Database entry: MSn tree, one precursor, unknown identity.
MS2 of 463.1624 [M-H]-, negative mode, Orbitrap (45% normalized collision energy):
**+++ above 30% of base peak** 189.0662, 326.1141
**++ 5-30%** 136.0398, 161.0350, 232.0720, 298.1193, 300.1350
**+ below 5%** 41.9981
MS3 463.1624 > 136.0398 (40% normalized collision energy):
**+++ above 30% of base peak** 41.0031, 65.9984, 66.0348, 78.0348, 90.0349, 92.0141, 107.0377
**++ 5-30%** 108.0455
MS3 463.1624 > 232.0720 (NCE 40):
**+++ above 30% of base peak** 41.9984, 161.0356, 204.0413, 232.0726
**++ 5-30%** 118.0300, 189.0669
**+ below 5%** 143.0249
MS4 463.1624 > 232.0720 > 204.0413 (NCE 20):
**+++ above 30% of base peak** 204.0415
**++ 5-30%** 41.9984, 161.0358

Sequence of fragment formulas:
C24H23N4O6- -(C17H17N3O4)-> C7H6NO2-
C24H23N4O6- -(C13H13NO3)-> C11H10N3O3- -(C2H4)-> C9H6N3O3-
FORMULA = C24H24N4O6
SMILES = CCn1c(=O)[nH]c2cc(C(=O)N3CCC(C(=O)Nc4ccc5c(c4)OCO5)CC3)ccc2c1=O
